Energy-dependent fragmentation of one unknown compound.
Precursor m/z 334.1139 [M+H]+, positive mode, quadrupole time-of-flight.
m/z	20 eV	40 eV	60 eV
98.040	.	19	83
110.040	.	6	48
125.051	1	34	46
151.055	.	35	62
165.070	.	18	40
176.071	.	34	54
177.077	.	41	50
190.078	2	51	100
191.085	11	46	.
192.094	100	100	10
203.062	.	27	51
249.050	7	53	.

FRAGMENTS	110.040 C6H5FN+
FORMULA	C15H16FN5OS
SMILES	C=CCSCC(=O)Nc1cc(-n2nnnc2C2CC2)ccc1F
